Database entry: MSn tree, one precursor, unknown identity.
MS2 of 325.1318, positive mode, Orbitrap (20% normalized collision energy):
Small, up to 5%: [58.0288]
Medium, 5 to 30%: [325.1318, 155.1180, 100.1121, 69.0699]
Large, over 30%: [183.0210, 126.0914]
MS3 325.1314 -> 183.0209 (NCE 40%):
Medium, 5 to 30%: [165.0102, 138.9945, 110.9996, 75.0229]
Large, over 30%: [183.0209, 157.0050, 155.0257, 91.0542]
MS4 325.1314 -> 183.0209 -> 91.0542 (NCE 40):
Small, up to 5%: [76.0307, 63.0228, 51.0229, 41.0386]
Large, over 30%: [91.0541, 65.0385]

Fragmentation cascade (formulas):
C16H22ClN2O3+ -(C7H14N2O)-> C9H8ClO2+ -(C2HClO2)-> C7H7+
Adduct	[M+H]+
Formula	C16H21ClN2O3
Smiles	CN(C(=O)NCc1cc(Cl)c2c(c1)OCCO2)C1CCCC1
